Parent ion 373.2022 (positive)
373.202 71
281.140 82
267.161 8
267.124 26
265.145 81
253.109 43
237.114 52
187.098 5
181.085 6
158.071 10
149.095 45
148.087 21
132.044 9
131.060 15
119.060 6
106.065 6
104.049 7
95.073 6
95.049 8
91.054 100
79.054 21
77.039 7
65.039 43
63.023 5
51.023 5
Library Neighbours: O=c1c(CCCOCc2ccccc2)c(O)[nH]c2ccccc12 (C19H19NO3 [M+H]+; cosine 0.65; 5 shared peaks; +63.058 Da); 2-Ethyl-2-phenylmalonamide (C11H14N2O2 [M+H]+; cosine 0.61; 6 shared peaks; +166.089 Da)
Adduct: [M+H]+
Formula: C23H24N4O
Precursor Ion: C23H25N4O+
Fragments: 281.140 C16H17N4O+; 265.145 C16H17N4+; 91.054 C7H7+
Neutral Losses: C7H8 (toluene) to 281.140
Groups: aniline nitrogen, benzene ring, pyrimidine
Smiles: c1ccc(CNc2nc(N3CCOc4ccccc43)nc3c2CCCC3)cc1
Instrument: Orbitrap ID-X, MSn scans merged into one pseudo-MS2
Collision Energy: NCE 20/40/60 merged
